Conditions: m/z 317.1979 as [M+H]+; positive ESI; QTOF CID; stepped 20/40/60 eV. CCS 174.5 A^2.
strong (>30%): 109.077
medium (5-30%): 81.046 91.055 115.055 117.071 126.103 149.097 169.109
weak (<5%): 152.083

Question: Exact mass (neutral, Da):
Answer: 316.1899
Question: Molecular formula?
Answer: C17H24N4O2
Question: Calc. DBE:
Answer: 8
Question: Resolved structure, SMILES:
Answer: CCn1ccc(CNC(=O)NC(C)(COC)c2ccccc2)n1
Question: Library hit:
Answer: 3-[(1-ethyl-1H-pyrazol-3-yl)methyl]-1-(1-methoxy-2-phenylpropan-2-yl)urea
